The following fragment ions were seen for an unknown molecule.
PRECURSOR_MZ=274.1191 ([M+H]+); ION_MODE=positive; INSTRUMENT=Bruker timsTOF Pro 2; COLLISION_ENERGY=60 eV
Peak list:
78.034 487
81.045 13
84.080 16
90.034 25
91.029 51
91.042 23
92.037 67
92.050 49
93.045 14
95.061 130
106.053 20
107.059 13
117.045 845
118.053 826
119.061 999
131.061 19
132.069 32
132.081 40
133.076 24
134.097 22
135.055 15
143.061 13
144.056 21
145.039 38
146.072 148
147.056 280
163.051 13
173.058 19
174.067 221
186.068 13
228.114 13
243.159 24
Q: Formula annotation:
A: C14H15N3O3
Q: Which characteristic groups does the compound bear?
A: carboxylic acid, amide, pyridine, pyrrolidine, imidazole
Q: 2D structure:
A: CC1(C(=O)O)CCN(C(=O)c2ccc3nccn3c2)C1
Q: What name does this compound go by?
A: 1-{imidazo[1,2-a]pyridine-6-carbonyl}-3-methylpyrrolidine-3-carboxylic acid
